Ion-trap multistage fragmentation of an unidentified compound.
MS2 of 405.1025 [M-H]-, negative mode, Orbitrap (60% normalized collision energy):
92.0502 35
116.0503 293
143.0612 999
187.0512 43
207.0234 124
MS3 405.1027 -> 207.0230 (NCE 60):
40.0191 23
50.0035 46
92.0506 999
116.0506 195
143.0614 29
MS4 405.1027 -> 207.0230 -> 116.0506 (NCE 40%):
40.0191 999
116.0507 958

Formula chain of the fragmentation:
C21H17N4O3S- -(C12H10N2O)-> C9H7N2O2S-
formula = C21H18N4O3S
smiles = O=S(=O)(Nc1ccc(OCc2ccncc2)cc1)c1cnn(-c2ccccc2)c1
